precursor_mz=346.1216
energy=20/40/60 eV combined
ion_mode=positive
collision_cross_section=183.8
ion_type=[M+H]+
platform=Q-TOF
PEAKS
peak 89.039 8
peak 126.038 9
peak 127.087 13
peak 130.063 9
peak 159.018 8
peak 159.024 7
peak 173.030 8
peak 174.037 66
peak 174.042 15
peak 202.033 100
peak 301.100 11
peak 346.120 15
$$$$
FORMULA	C17H19N3O3S
GROUPS	amide; alcohol; benzene ring; piperidine; thiazole
SMILES	C(N)(=O)C1(O)CCCN(C(=O)c2cccc(-c3csc(C)n3)c2)C1
